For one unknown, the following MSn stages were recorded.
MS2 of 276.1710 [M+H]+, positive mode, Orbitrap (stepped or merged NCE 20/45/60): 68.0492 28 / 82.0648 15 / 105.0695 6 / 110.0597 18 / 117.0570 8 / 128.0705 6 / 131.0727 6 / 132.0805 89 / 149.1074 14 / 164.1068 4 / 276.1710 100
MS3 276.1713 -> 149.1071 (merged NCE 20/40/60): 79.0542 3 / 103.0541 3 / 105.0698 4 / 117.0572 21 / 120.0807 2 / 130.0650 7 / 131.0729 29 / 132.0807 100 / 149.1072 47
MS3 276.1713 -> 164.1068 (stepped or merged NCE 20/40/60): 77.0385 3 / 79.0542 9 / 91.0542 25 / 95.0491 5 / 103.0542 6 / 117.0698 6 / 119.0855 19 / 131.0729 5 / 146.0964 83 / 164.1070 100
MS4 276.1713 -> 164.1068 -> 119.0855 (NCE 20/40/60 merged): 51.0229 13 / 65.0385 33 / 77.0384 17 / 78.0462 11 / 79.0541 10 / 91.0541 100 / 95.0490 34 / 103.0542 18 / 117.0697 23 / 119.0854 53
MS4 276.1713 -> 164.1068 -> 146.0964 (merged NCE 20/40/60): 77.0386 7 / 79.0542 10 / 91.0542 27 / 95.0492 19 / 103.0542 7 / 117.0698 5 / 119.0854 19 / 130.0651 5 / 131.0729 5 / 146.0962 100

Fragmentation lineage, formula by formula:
C15H22N3O2+ -(C6H9NO2)-> C9H13N2+
FORMULA	C15H21N3O2
SMILES	O=C(CC1CNCC1O)NCc1cncc2c1CCC2
